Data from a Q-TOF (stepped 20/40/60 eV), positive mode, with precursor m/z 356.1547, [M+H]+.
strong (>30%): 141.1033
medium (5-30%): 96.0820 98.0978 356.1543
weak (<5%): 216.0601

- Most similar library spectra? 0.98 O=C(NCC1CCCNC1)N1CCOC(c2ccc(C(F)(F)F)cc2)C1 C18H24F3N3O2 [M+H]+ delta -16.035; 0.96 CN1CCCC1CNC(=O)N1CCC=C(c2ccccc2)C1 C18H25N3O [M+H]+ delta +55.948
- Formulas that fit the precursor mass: C17H23ClFN3O2 (+3.2 ppm), C14H21N5O6 (-5.0 ppm), C12H26ClN5O3S (+8.3 ppm); 57 CHNOPSFCl formulas within 10 ppm
- Proposed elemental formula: C17H23ClFN3O2
- Loss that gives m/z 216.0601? C7H12N2O
- Title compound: 2-(3-chloro-4-fluorophenyl)-N-[(piperidin-3-yl)methyl]morpholine-4-carboxamide
- Any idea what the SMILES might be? O=C(NCC1CCCNC1)N1CCOC(c2ccc(F)c(Cl)c2)C1
